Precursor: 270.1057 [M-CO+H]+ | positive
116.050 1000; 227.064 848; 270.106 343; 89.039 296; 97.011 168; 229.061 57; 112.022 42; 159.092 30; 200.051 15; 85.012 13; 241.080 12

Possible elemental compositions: C8H16F5N3OS (-0.3 ppm), C16H15N3OS (-0.8 ppm), C9H17F5NO2P (+5.5 ppm), C14H20NO2PS (-6.4 ppm), C8H11F4N7O (-9.4 ppm); 35 CHNOPSFCl formulas within 10 ppm
Which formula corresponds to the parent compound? C16H15N3OS
Identify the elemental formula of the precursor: C15H16N3S+
Which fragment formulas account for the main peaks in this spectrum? 227.064 C13H11N2S+, 116.050 C8H6N+, 89.039 C7H5+
Annotation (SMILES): N#Cc1cccc(CN2CCNC(=O)C2c2cccs2)c1
Instrument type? Bruker timsTOF Pro 2
Which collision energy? stepped 20/40/60 eV
Collision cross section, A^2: 164.6
